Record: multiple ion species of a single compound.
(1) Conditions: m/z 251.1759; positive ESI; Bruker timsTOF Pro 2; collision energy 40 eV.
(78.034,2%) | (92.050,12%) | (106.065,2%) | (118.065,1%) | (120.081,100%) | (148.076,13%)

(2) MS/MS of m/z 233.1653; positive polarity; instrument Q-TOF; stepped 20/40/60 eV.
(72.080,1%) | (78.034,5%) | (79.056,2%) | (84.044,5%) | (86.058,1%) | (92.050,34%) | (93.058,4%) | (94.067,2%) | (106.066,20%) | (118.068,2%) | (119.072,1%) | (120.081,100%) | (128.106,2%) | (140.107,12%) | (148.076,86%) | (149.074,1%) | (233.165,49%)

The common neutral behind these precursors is 250.1686 from 251.1759 as [M+H]+, 250.1686 from 233.1653 as [M+H-H2O]+.
- what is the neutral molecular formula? C14H22N2O2
- What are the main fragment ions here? from the [M+H-H2O]+ precursor, 148.076 C9H10NO+; 140.107 C8H14NO+; 120.081 C8H10N+; 106.066 C7H8N+; 92.050 C6H6N+
- Enter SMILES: CC(C)C(O)CNC(=O)CCCc1ccccn1
- Name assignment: N-(2-hydroxy-3-methylbutyl)-4-(pyridin-2-yl)butanamide
